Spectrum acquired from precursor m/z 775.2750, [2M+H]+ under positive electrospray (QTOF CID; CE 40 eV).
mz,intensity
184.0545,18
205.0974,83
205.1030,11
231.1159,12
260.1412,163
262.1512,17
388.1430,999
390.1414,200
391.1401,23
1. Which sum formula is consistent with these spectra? C20H22ClN3O3
2. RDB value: 11
3. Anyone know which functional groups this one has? amide, lactam, benzene ring, pyridine, aryl chloride
4. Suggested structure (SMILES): CCN(C(=O)C1CC(=O)N(CCOc2ccccc2Cl)C1)c1cccnc1
